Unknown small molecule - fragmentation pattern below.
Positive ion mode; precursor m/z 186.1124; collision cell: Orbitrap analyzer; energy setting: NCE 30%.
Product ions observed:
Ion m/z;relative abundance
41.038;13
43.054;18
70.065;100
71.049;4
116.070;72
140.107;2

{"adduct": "[M+H]+", "neutral_mass": "185.1052", "precursor_ion": "C9H16NO3+", "fragments": "116.070 C5H10NO2+; 70.065 C4H8N+; 43.054 C3H7+", "diagnostic_ions": "70.065 = pyrrolinium (proline/pyrrolidine immonium)", "formula": "C9H15NO3", "rdbe": "3", "groups": "carboxylic acid; amide; pyrrolidine", "name": "1-(2-methylpropanoyl)pyrrolidine-2-carboxylic acid", "smiles": "CC(C)C(=O)N1CCCC1C(=O)O"}
